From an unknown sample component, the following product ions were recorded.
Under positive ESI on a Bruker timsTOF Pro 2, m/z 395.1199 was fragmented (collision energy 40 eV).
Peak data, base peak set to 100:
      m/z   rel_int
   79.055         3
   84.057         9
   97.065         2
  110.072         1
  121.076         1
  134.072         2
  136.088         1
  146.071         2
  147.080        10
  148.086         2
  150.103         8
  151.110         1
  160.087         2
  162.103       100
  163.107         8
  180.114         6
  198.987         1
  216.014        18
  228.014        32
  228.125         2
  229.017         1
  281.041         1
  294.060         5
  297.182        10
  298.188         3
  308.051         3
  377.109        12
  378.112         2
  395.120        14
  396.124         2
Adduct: [M+H]+
Neutral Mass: 394.1117
Neutral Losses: H2O (water) to 377.109
Formula: C16H23BrN6O
Groups: alcohol; aniline nitrogen; pyrimidine; aryl bromide
Smiles: CC(C)c1ncc(Br)c(NCC2CC(c3nncn3C)CC2O)n1
